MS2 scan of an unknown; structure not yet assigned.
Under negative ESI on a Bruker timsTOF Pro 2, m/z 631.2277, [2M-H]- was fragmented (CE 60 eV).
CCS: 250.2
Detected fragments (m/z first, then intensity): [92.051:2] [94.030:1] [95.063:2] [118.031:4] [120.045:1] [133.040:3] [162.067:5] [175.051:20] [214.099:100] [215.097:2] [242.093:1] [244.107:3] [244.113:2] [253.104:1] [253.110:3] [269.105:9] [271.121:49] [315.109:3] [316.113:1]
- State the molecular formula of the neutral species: C15H16N4O4
- What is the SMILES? Cc1cc(C(=O)Nc2ccc(C(=O)NCC(=O)O)cc2)n(C)n1
